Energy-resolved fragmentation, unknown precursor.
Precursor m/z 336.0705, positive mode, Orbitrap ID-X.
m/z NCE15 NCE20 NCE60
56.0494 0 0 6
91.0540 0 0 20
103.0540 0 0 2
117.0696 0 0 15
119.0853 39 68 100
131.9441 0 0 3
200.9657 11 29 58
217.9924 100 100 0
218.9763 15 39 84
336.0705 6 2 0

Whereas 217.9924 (C6H9BrN3O+) is the most intense fragment under gentle conditions, 119.0853 (C9H11+) prevails under harsh ones.
Adduct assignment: [M+H]+
Peak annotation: 217.9924 C6H9BrN3O+; 200.9657 C6H6BrN2O+; 119.0853 C9H11+; 117.0696 C9H9+; 91.0540 C7H7+
Candidate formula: C15H18BrN3O
Structure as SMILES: Cc1ccc(C(C)NC(=O)c2nn(C)c(C)c2Br)cc1
